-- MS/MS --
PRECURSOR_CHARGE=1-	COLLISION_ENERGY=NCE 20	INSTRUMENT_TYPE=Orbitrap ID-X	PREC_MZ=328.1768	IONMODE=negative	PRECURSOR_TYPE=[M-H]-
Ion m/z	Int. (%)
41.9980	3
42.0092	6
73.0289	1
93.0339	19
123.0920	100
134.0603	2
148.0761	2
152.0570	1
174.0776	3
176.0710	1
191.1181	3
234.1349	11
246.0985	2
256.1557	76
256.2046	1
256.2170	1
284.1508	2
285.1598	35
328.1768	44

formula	C17H23N5O2
smiles	CC(Oc1ccccc1)C(=O)NCc1nnnn1C1CCCCC1
